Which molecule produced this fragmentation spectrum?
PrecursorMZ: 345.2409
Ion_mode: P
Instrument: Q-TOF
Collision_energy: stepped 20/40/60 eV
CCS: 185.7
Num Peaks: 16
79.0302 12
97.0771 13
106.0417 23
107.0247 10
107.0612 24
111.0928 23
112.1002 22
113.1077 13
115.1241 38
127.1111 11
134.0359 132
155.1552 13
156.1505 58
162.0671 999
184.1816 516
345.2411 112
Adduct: [M+H]+
Formula: C18H28N6O
Smiles: CCN1CCN(C2CCN(C(=O)Nc3cnc(C4CC4)nc3)C2)CC1
